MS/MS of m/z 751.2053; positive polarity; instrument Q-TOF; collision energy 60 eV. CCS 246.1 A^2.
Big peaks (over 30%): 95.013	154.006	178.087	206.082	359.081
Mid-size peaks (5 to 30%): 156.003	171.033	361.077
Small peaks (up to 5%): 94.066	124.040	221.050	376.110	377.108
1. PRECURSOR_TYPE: [2M+H]+
2. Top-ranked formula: C18H18ClN3O4
3. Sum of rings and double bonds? 11
4. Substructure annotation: amide, benzene ring, piperidine, furan, aryl chloride
5. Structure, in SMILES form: NC(=O)c1ccc(NC(=O)C2CCN(C(=O)c3ccoc3)CC2)cc1Cl
